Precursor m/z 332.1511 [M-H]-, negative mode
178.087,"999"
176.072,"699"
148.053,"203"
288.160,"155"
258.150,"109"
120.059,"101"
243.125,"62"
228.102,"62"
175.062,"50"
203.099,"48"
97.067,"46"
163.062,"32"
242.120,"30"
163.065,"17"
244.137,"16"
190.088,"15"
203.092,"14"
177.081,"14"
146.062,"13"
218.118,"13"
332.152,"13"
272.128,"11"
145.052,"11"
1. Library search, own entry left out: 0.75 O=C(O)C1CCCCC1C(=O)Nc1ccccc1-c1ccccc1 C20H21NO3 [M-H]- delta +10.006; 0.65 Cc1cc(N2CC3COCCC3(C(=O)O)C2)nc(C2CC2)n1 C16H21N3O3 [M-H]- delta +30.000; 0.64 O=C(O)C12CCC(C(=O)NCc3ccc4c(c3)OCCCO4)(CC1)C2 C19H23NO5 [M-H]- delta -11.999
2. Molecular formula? C18H23NO5
3. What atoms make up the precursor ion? C18H22NO5-
4. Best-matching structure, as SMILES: COc1c(C)cc(C(=O)N2CC3COCCC3(C(=O)O)C2)cc1C
5. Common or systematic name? (3aS,7aS)-2-(4-methoxy-3,5-dimethylbenzoyl)-octahydropyrano[3,4-c]pyrrole-7a-carboxylic acid
6. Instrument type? Bruker timsTOF Pro 2
7. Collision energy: 40 eV
8. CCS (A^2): 189.8
